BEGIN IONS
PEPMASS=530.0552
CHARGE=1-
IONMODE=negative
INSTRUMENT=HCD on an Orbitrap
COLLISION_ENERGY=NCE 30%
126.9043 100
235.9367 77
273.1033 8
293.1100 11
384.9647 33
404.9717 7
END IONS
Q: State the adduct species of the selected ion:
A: [M-H]-
Q: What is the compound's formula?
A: C21H21F3IN3O2
Q: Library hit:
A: Cobimetinib
Q: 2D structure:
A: O=C(c1ccc(F)c(F)c1Nc1ccc(I)cc1F)N1CC(O)(C2CCCCN2)C1
